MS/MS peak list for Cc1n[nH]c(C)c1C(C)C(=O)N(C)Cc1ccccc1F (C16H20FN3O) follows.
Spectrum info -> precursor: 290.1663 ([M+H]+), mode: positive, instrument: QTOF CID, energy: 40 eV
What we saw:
peaks = [
    (68.0495, 3, "C4H6N+"),
    (82.0651, 5, "C5H8N+"),
    (83.0290, 4),
    (83.0730, 14, "C5H9N+"),
    (109.0450, 95, "C7H6F+"),
    (123.0920, 100, "C7H11N2+"),
    (290.1676, 2, "C16H21FN3O+")
]
